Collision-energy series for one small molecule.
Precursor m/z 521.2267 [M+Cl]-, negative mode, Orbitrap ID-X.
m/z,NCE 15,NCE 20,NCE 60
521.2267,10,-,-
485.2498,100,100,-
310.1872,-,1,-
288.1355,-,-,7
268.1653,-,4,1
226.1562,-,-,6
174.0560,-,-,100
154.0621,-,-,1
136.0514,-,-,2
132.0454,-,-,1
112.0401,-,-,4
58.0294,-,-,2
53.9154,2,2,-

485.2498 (C24H33N6O5-) rules the low-energy spectrum, and 174.0560 (C10H8NO2-) rules the high-energy one.
What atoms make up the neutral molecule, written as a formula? C24H34N6O5. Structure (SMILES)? CC(=O)NC(CC(C)C)C(=O)NC(CCCN=C(N)N)C(=O)Nc1ccc2c(C)cc(=O)oc2c1. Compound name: Ac-Leu-Arg-AMC.
